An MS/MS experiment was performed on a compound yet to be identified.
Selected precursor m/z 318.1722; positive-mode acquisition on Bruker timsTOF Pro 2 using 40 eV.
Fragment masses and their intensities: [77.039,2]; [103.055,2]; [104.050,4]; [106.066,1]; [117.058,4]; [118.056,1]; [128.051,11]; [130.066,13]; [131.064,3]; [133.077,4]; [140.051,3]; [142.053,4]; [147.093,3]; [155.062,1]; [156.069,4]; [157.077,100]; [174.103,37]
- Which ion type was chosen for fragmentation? [M+H]+
- Anyone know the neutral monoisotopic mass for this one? 317.1640
- Write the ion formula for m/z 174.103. C10H12N3+
- Determine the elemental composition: C19H19N5
- Contained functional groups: aniline nitrogen; nitrile; benzene ring; pyridine; pyrazole
- Structure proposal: Cc1cc(C)c(C#N)c(N(C)Cc2cnn(-c3ccccc3)c2)n1
